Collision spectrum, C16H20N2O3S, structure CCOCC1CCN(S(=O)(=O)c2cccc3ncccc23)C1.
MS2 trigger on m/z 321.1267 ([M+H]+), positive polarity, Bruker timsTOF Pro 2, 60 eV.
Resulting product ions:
mzs: [77.0385, 78.0459, 82.0652, 101.0387, 102.0465, 103.0538, 128.0496, 129.0574, 146.0604]
intensities: [6, 3, 4, 2, 13, 8, 13, 100, 5]
CCS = 174.4
